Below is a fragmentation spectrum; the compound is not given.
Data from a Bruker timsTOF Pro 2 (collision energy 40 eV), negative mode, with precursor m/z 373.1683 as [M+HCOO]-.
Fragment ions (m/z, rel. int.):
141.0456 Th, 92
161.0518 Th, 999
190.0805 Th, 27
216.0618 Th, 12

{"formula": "C18H21FN4O", "smiles": "O=C(NCc1ccc(-n2ccnc2)c(F)c1)NC(C1CC1)C1CC1"}
